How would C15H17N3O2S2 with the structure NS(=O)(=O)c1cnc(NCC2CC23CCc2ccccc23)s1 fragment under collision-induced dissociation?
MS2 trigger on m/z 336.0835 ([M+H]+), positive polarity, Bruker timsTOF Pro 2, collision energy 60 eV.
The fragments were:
moderate (5 to 30%): 91.054 [C7H7+], 111.001 [C4H3N2S+], 112.009 [C4H4N2S+], 113.017 [C4H5N2S+], 117.069 [C9H9+], 127.054 [C10H7+], 141.071 [C11H9+], 191.990
intense (over 30%): 115.055 [C9H7+], 128.062 [C10H8+], 129.070 [C10H9+], 142.078 [C11H10+]
Ion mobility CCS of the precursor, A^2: 174.0
